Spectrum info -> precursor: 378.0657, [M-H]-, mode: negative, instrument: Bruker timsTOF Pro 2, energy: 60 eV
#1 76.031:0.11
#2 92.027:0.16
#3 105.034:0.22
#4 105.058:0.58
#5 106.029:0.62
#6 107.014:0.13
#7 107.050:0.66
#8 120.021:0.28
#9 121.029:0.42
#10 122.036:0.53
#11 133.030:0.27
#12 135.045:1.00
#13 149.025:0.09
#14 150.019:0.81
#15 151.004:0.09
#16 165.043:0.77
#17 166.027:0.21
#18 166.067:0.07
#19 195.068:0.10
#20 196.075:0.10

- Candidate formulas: C13H20Cl2N5O2P (-0.5 ppm), C17H17NO7S (+1.1 ppm), C12H15ClF5N3O3 (+2.0 ppm), C8H14ClF4N9S (+3.2 ppm), C11H18F4N3O3PS (-3.4 ppm); 152 CHNOPSFCl formulas within 10 ppm
- Which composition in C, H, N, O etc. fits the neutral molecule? C17H17NO7S
- Peak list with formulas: 135.045 C8H7O2-; 122.036 C7H6O2-; 107.050 C7H7O-; 106.029 C6H4NO-; 105.058 C7H7N-
- Annotation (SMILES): COC(=O)c1ccc(S(=O)(=O)Nc2cccc(C(=O)O)c2C)c(OC)c1
